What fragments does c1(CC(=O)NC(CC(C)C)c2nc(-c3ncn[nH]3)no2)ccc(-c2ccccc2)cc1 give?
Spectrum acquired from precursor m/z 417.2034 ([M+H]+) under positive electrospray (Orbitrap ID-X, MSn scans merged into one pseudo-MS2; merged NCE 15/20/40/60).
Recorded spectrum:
```text
1) 41.039 <0.03> C3H5+
2) 43.054 <0.04> C3H7+
3) 44.049 <0.14>
4) 86.096 <1.00> C5H12N+
5) 138.041 <0.04> C4H4N5O+
6) 167.086 <0.29> C13H11+
7) 206.104 <0.03> C9H12N5O+
8) 223.130 <0.41> C9H15N6O+
9) 417.203 <0.04> C23H25N6O2+
```
